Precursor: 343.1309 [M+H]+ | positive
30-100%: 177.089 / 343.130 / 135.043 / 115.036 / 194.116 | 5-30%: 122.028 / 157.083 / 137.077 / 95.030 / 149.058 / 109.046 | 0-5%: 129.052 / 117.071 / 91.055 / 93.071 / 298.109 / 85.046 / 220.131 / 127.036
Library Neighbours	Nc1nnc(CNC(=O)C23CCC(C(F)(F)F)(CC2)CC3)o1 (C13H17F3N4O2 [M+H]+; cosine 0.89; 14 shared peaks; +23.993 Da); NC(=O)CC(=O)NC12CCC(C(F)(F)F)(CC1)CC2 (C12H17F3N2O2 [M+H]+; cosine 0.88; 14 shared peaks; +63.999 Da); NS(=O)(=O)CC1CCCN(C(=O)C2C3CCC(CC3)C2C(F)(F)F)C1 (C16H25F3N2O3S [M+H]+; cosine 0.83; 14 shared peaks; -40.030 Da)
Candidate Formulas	C14H25F2O3PS (+1.8 ppm), C17H19N4O2P (-2.7 ppm), C13H21F3N2O3S (+3.3 ppm); 75 CHNOPSFCl formulas within 10 ppm
Formula	C13H21F3N2O3S
Smiles	CC(NS(C)(=O)=O)C(=O)NC12CCC(C(F)(F)F)(CC1)CC2
Instrument	Bruker timsTOF Pro 2
Collision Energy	stepped 20/40/60 eV
Ccs	175.2
